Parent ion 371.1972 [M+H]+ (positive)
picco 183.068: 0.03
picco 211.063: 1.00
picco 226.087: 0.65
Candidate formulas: C21H26N2O4 (+1.8 ppm), C20H31ClO4 (-3.1 ppm), C18H30ClF3O2 (+3.5 ppm); 62 CHNOPSFCl formulas within 10 ppm. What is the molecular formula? C21H26N2O4. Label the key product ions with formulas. 226.087 C14H12NO2+; 211.063 C13H9NO2+; 183.068 C12H9NO+. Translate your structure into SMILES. COc1ccccc1Nc1ccccc1C(=O)NCC1(CCO)CCOC1. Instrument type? Bruker timsTOF Pro 2. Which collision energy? 40 eV. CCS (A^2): 193.1.
